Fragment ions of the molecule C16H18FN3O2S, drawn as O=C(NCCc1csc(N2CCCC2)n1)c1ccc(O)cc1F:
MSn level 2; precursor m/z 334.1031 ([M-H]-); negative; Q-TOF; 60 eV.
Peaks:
90.0113 4
91.0188 19 C6H3O-
105.0210 4 C6H3NO-
110.0178 52
111.0257 100 C6H4FO-
136.0199 6 C7H3FNO-
146.0244 15 C8H4NO2-
166.0303 8
CCS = 174.2
